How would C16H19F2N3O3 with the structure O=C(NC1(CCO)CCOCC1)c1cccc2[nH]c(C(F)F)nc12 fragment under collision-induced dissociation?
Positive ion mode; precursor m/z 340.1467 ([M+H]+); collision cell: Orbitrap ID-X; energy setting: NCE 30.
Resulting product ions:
Major (>30%): [212.063 [C9H8F2N3O+], 213.047]
Moderate (5-30%): [81.070 [C6H9+], 93.070 [C7H9+], 157.076, 340.146 [C16H20F2N3O3+]]
Minor (<5%): [194.053 [C9H6F2N3+], 195.038]
